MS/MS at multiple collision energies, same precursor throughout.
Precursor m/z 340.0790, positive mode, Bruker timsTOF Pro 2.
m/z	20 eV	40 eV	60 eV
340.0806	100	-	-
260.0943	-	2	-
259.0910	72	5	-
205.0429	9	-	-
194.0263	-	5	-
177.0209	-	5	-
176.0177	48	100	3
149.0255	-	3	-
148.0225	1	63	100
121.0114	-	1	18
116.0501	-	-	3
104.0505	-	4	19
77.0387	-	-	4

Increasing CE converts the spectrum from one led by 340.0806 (C14H18N3O3S2+) to one led by 148.0225 (C8H6NS+).
1. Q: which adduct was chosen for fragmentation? [M+H]+
2. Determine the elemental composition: C14H17N3O3S2
3. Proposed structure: Cc1ccc2snc(C(=O)N3CCCC(S(N)(=O)=O)C3)c2c1
